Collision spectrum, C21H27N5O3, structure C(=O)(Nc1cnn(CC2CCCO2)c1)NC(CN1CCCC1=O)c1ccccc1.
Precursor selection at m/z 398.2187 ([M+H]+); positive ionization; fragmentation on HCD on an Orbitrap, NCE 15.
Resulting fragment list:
| m/z | rel. int. | ion |
|---|---|---|
| 168.113 | 999 | C8H14N3O+ |
| 188.107 | 219 | C12H14NO+ |
| 231.113 | 148 | C13H15N2O2+ |
| 205.134 | 92 | C12H17N2O+ |
| 398.220 | 78 | C21H28N5O3+ |
